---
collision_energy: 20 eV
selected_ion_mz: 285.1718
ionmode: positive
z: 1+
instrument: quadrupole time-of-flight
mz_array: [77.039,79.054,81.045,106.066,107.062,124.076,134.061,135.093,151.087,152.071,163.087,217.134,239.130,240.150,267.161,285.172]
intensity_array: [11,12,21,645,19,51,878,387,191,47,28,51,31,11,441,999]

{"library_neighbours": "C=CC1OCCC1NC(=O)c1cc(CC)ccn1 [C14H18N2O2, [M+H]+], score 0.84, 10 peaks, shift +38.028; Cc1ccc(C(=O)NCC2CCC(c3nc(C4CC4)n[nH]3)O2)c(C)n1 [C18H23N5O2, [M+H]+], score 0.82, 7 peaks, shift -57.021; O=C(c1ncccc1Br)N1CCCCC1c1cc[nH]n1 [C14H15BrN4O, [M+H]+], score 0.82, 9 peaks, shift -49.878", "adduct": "[M+H]+", "candidate_formulas": "C8H22ClFN8 (+1.8 ppm), C16H20N4O (+2.9 ppm), C12H25FO6 (+3.5 ppm), C16H28S2 (+4.5 ppm), C11H20F4N4 (+7.4 ppm); 16 CHNOPSFCl formulas within 10 ppm", "formula": "C16H20N4O", "fragments": "267.161 C16H19N4+, 151.087 C8H11N2O+, 135.093 C8H11N2+, 134.061 C8H8NO+, 106.066 C7H8N+", "neutral_losses": "H2O (water) to 267.161", "rdbe": "9", "smiles": "Cc1cnc(C(=O)N2CCCCC2c2cn[nH]c2)c(C)c1"}
